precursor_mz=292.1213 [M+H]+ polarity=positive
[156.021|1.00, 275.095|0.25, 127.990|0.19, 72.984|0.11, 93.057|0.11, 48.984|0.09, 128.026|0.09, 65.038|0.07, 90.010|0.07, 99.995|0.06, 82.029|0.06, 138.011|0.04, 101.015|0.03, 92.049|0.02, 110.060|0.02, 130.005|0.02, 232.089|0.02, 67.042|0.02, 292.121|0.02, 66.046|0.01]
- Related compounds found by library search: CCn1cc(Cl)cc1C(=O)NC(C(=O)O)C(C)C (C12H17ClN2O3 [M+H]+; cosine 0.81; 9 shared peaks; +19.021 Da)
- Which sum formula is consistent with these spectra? C15H18ClN3O
- Annotated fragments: 275.095 C15H16ClN2O+, 156.021 C7H7ClNO+, 138.011 C7H5ClN+, 128.026 C6H7ClN+, 127.990 C5H3ClNO+, 99.995 C4H3ClN+, 93.057 C6H7N+
- Structure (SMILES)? CCn1cc(Cl)cc1C(=O)NCC(N)c1ccccc1
- Instrument: Orbitrap ID-X, MSn scans merged into one pseudo-MS2
- Energy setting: NCE 15/20/40/60 merged
